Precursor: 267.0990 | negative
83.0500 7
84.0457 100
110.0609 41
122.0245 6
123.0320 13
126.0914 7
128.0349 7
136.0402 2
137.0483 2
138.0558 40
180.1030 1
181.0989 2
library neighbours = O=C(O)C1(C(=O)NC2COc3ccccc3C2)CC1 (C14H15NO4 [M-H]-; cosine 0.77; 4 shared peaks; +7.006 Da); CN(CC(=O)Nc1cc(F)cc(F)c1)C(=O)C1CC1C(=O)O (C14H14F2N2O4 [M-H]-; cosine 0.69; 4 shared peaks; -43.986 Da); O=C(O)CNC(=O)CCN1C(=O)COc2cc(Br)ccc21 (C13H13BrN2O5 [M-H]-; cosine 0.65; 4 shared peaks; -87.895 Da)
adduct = [M-H]-
neutral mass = 268.1059
formula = C12H16N2O5
fragments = 138.0558 C7H8NO2-, 110.0609 C6H8NO-, 84.0457 C4H6NO-
smiles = CC(C)N1C(=O)CC(NC(=O)C2(C(=O)O)CC2)C1=O
instrument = Bruker timsTOF Pro 2
collision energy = 40 eV
ccs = 165.2
